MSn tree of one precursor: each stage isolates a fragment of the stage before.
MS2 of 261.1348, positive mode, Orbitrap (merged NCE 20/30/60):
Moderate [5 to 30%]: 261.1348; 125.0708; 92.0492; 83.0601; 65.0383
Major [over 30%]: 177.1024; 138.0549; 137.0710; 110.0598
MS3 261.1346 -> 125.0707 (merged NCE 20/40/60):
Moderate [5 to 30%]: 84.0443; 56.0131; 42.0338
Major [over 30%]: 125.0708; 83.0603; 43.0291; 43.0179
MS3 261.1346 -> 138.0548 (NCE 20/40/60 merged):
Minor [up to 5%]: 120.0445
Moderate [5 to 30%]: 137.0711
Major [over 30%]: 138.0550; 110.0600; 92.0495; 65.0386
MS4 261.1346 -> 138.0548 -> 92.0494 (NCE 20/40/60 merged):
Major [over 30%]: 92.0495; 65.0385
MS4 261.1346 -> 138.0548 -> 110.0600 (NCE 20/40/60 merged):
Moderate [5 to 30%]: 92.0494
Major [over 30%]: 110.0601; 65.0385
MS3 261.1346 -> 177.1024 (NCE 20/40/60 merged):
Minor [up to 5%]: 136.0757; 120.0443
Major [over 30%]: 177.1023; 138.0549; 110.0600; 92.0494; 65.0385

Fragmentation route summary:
C13H17N4O2+ -(C7H8N2O)-> C6H9N2O+
C13H17N4O2+ -(C3H4N2O)-> C10H13N2O+
Q: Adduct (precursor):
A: [M+H]+
Q: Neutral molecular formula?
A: C13H16N4O2
Q: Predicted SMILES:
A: Cc1cccc(C(=O)NC(C)(C)c2noc(C)n2)n1
